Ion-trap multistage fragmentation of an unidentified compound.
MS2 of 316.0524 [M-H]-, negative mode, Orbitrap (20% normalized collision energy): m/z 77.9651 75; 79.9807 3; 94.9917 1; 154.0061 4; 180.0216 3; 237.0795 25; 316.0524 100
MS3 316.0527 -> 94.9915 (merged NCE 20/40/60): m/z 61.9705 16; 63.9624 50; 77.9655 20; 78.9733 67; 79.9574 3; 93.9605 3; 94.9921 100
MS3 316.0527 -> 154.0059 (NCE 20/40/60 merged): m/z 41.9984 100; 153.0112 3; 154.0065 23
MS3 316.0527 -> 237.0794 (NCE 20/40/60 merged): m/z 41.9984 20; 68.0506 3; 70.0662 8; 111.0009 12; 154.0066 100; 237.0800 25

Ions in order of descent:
C12H15ClN3O3S- -(C12H12ClNO)-> H3N2O2S-
C12H15ClN3O3S- -(C5H10N2O2S)-> C7H5ClNO-
C12H15ClN3O3S- -(HNO2S)-> C12H14ClN2O-
Question: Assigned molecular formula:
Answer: C12H16ClN3O3S
Question: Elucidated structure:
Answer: NS(=O)(=O)N1CCCN(C(=O)c2ccc(Cl)cc2)CC1
